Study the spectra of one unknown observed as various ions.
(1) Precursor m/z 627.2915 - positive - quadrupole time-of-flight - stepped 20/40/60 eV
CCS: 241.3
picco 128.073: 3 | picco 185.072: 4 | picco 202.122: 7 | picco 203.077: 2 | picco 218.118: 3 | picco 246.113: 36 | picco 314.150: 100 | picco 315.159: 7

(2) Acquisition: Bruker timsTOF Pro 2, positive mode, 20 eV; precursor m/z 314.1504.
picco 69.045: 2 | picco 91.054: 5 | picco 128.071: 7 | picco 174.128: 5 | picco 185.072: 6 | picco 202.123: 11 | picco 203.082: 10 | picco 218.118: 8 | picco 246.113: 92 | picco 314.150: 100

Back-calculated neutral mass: 313.1421 from 627.2915 as [2M+H]+, 313.1431 from 314.1504 as [M+H]+.
What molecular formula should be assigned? C17H19N3O3
Main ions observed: from the [2M+H]+ precursor, 314.150 C17H20N3O3+; 246.113 C14H16NO3+; 218.118 C13H16NO2+; 202.122 C13H16NO+; 185.072 C11H9N2O+
What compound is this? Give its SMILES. O=C(O)C1CCCCN1C(=O)c1ccc(Cn2ccnc2)cc1
